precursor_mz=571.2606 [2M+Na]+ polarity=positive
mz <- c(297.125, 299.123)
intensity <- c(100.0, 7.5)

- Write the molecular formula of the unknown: C12H22N2O3S
- Molecular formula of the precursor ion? C24H44N4NaO6S2+
- Instrument: Bruker timsTOF Pro 2
- Energy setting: 20 eV
- CCS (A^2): 233.8
